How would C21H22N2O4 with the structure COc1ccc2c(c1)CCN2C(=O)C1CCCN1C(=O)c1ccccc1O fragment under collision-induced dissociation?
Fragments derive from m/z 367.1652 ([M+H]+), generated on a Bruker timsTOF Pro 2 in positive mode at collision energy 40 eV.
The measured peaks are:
70.0657 45 C4H8N+
93.0354 4 C6H5O+
121.0290 100 C7H5O2+
190.0886 7 C11H12NO2+
191.0934 4 C11H13NO2+
